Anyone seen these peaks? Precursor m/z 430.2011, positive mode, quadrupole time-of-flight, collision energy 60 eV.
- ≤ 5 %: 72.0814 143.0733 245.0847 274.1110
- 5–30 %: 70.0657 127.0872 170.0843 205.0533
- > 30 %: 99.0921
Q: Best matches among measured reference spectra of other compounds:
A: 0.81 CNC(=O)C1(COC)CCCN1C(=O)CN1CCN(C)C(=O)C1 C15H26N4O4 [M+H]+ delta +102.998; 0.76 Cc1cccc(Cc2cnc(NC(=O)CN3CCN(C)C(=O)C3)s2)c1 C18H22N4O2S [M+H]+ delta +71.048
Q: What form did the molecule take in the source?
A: [M+H]+
Q: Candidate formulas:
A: C22H28ClN5O2 (+1.6 ppm), C20H24F5N5 (-3.2 ppm), C16H30ClF2N5O4 (-3.8 ppm), C16H28F4N5O2P (+5.0 ppm); 112 CHNOPSFCl formulas within 10 ppm
Q: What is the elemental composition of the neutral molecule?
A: C22H28ClN5O2
Q: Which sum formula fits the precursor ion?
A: C22H29ClN5O2+
Q: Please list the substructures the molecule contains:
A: amide, lactam, tertiary amine, benzene ring, piperazine, pyrazole, aryl chloride
Q: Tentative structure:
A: CN1CCN(CC(=O)N2Cc3cnn(-c4ccccc4Cl)c3CC(C)(C)C2)CC1=O
